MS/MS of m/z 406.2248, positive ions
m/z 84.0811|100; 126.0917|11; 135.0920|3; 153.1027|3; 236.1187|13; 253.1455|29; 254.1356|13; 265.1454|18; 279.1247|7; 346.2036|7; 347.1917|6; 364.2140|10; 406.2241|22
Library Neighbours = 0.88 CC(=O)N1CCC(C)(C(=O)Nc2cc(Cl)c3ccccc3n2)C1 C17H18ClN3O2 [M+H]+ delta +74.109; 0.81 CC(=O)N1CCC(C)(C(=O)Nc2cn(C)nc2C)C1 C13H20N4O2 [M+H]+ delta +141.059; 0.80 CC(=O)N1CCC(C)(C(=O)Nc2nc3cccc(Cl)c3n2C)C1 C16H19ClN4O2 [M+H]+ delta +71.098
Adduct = [M+H]+
Formula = C23H27N5O2
Fragments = 265.1454 C16H17N4+; 253.1455 C15H17N4+; 84.0811 C5H10N+
Rdbe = 13
Name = 1-acetyl-N-[5,6-dimethyl-7-(3-methylphenyl)-7H-pyrrolo[2,3-d]pyrimidin-4-yl]-3-methylpyrrolidine-3-carboxamide
Smiles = CC(=O)N1CCC(C)(C(=O)Nc2ncnc3c2c(C)c(C)n3-c2cccc(C)c2)C1
Instrument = Bruker timsTOF Pro 2
Collision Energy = 40 eV
Ccs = 202.5
